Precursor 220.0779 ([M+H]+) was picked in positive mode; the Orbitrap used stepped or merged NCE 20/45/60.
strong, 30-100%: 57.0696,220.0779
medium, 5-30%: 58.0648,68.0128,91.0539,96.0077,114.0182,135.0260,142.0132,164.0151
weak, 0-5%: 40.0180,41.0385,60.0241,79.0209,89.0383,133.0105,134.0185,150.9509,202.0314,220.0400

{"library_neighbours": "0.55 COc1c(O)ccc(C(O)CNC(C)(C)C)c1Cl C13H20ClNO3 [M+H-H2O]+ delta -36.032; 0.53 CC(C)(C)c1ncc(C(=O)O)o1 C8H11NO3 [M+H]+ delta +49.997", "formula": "C9H11F2NO3", "precursor_ion": "C9H12F2NO3+", "fragments": "57.0696 C4H9+, 41.0385 C3H5+", "diagnostic_ions": "57.0696 = butyl cation", "rdbe": "4", "groups": "carboxylic acid", "smiles": "CC(C)(C)c1nc(C(F)F)c(C(=O)O)o1"}
